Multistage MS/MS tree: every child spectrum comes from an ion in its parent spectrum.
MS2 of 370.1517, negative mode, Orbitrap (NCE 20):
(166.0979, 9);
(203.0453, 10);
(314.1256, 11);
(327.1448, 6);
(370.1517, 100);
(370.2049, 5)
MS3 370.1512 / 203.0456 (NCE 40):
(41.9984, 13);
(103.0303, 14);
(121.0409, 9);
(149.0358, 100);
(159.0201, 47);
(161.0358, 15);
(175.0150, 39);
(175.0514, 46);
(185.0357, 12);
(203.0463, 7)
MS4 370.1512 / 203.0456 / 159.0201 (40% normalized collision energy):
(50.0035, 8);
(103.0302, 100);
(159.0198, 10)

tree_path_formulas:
C18H20N5O4-, minus C8H13N3O gives C10H7N2O3-, minus C2H4O gives C8H3N2O2-
By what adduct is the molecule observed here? [M-H]-
Based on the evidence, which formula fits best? C18H21N5O4
SMILES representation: N1C(=O)C(C)Oc2ccc(NC(=O)N3CCC(c4nc(C)no4)CC3)cc21
